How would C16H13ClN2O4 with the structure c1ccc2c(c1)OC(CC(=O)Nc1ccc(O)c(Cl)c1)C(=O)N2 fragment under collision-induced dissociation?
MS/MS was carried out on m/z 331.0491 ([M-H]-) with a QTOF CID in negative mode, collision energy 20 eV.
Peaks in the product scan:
108.0460 63
118.0303 10
142.0056 7
144.0455 44
167.9865 4
188.0356 100
190.0506 4
221.9962 72
313.0386 3
331.0496 36
